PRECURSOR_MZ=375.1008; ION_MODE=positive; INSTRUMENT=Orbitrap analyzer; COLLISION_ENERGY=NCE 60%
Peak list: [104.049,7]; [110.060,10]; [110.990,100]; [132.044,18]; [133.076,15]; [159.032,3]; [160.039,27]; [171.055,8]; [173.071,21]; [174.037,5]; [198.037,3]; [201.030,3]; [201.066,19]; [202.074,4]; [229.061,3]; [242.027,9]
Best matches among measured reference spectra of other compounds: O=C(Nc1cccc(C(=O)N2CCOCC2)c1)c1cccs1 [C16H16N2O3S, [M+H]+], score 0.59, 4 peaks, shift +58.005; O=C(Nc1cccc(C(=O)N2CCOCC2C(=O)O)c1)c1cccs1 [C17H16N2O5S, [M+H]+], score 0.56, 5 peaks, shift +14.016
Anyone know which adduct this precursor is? [M+H]+
Formula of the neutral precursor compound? C18H18N2O5S
Peak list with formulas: 173.071 C10H9N2O+, 160.039 C9H6NO2+, 110.990 C5H3OS+
Structure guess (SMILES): O=C(C1=C(O)C(=O)N(CCOCCO)C1c1ccccn1)c1cccs1
Name: 4-hydroxy-1-[2-(2-hydroxyethoxy)ethyl]-2-pyridin-2-yl-3-(thiophene-2-carbonyl)-2H-pyrrol-5-one
